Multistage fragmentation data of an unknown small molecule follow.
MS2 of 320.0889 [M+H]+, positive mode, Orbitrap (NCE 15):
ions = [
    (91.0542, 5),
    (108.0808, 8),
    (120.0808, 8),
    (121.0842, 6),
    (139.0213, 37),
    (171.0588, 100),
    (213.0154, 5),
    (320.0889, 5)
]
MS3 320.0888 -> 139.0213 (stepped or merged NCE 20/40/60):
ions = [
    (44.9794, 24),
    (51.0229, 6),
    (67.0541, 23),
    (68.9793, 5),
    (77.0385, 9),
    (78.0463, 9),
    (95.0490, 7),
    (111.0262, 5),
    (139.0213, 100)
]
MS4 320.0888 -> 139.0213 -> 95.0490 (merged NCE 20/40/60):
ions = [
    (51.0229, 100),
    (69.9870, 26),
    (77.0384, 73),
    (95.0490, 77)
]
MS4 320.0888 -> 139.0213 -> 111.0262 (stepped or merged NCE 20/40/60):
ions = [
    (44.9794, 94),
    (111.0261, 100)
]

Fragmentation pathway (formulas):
C15H18N3OS2+ -(C8H11N3S)-> C7H7OS+ -(CS)-> C6H7O+
C15H18N3OS2+ -(C8H11N3S)-> C7H7OS+ -(CO)-> C6H7S+
Formula: C15H17N3OS2
Smiles: C(=O)(NNC(=S)NCc1ccccc1)c1csc(CC)c1
